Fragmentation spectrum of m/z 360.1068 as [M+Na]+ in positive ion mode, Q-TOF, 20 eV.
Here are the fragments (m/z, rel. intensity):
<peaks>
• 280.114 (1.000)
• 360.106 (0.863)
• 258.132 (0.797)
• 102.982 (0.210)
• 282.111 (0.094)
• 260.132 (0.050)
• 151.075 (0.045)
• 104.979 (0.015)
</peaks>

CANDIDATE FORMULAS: C17H23NO2S2 (+1.7 ppm), C10H20FN7OS2 (+6.2 ppm), C15H14F3N5O (+7.5 ppm); 58 CHNOPSFCl formulas within 10 ppm
FORMULA: C17H23NO2S2
RDBE: 7
SMILES: C(c1ccc(-c2csc(C(C)(C)S(C)(=O)=O)n2)cc1)C(C)C
